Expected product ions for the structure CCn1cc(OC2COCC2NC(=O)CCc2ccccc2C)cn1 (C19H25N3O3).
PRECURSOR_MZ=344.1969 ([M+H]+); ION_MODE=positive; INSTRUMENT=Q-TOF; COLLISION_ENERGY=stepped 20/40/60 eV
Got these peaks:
91.0552 [5] 105.0707 [40] 113.0716 [19] 119.0863 [30] 125.0719 [5] 181.0983 [14] 198.1246 [100] 344.1978 [72]
